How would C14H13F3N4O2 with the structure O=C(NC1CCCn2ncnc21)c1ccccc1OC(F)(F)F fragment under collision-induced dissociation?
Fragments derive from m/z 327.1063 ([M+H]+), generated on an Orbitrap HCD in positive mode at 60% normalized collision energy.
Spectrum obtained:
42.034 (3); 55.029 (3); 68.049 (9); 75.023 (3); 93.033 (3); 95.029 (4); 113.039 (25); 121.028 (2); 121.039 (2); 122.071 (49); 123.024 (100); 123.035 (41); 189.016 (36)
